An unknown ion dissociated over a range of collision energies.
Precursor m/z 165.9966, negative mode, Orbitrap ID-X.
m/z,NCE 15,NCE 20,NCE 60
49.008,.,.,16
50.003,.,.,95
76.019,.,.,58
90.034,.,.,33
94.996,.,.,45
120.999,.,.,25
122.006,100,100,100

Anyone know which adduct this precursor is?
[M-H]-
Assign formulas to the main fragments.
122.006 C6H4NS-; 120.999 C6H3NS-; 94.996 C5H3S-
Formula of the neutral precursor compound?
C7H5NO2S
Candidate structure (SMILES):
N#CCc1ccsc1C(=O)O
